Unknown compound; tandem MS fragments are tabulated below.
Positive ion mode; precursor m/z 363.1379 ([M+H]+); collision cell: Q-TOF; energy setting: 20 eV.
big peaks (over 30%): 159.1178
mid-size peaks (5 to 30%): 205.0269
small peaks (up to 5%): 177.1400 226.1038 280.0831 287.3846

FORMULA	C18H22N2O4S
SMILES	c1cc(S(=O)(=O)NC)oc1C(=O)NC(C)c1ccc2c(c1)CCCC2
